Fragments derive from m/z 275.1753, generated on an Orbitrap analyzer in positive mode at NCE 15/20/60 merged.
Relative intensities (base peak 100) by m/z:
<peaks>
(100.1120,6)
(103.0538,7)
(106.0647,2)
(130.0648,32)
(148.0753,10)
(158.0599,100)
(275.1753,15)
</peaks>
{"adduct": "[M+H]+", "formula": "C16H22N2O2", "smiles": "CCC(C)C(CO)NC(=O)c1ccc2ccn(C)c2c1"}
